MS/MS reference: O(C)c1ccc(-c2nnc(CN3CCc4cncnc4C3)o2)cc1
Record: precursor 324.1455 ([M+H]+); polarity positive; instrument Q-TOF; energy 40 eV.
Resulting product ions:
msms <- data.frame(Mz = c(119.060, 120.056, 120.069, 121.076, 134.072, 135.044, 135.080, 148.087),
  int = c(0.051, 0.022, 0.027, 0.032, 0.048, 0.038, 0.185, 1.000))
Ion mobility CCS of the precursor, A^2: 181.5
